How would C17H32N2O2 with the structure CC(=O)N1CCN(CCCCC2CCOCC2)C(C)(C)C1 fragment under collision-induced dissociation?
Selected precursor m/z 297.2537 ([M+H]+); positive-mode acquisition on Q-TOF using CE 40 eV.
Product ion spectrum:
81.0705|3
86.0605|6
96.0811|3
98.0969|21
140.1073|100
184.1699|8
226.1804|26
